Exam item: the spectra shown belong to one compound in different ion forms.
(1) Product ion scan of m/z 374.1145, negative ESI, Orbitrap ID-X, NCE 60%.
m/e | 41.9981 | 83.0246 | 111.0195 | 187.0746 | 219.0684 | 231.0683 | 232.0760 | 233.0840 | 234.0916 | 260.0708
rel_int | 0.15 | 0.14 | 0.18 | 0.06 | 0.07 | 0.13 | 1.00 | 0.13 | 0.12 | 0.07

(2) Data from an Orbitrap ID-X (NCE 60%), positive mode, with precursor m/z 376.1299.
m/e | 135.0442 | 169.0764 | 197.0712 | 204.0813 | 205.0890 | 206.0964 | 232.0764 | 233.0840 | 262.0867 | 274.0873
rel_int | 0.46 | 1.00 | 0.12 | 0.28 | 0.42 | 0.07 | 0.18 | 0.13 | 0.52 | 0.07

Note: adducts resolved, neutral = 375.1218 from 374.1145 as [M-H]-; 375.1226 from 376.1299 as [M+H]+.
Neutral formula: C21H17N3O4. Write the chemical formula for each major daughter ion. from the [M+H]+ precursor, 262.0867 C17H12NO2+; 205.0890 C15H11N+; 204.0813 C15H10N+; 169.0764 C11H9N2+; 135.0442 C8H7O2+. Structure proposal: O=C1NCC(=O)N2C1Cc1c([nH]c3ccccc13)C2c1ccc2c(c1)OCO2. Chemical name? Nortadalafil.
